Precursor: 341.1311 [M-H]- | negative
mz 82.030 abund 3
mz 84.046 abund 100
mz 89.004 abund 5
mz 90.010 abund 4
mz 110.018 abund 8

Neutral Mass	342.1380
Formula	C19H19FN2O3
Fragments	110.018 C6H3FO-, 90.010 C6H2O-, 84.046 C4H6NO-, 82.030 C4H4NO-
Smiles	COc1cc(C(=O)Nc2ccc(CN3CCCC3=O)cc2)ccc1F
Instrument	Bruker timsTOF Pro 2
Collision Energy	60 eV
Ccs	191.7
